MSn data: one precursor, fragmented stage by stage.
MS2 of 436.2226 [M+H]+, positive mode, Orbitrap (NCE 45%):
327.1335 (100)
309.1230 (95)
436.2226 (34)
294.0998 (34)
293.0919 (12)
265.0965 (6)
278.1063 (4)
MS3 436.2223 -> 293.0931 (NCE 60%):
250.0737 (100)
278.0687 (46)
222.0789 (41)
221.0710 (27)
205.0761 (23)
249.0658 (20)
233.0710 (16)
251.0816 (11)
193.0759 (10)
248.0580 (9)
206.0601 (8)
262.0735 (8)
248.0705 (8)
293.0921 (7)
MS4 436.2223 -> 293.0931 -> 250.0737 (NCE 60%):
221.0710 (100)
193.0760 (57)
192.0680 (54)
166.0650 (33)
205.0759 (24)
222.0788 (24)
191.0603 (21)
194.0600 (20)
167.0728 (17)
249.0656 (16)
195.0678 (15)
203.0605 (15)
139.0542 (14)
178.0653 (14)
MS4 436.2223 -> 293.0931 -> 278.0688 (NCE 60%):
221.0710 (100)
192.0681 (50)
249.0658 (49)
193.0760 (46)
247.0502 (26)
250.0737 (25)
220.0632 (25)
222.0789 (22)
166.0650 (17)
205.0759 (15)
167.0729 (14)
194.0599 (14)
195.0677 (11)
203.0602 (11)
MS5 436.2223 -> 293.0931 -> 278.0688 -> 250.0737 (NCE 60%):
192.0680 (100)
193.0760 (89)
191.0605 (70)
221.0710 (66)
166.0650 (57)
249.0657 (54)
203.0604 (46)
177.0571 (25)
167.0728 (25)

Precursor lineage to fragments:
C25H30N3O4+ -(C8H17NO)-> C17H13N2O3+ -(C2H3O)-> C15H10N2O2+
C25H30N3O4+ -(C8H17NO)-> C17H13N2O3+ -(CH3)-> C16H10N2O3+ -(CO)-> C15H10N2O2+
Formula: C25H29N3O4
Name: 6,7-DIMETHOXY-N-(4-METHOXYPHENYL)-2-(3-METHYLPIPERIDINE-1-CARBONYL)QUINOLIN-4-AMINE
Smiles: COc1ccc(Nc2cc(C(=O)N3CCCC(C)C3)nc3cc(OC)c(OC)cc23)cc1
